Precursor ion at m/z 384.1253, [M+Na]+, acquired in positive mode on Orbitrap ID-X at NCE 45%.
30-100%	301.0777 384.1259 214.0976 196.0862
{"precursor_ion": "C19H23NNaO4S+", "fragments": "301.0777 C16H15NO3S+", "formula": "C19H23NO4S", "smiles": "Cc1sc(N2C(=O)C3CC(C)=C(C)CC3C2=O)c(C(=O)OCC)c1C"}
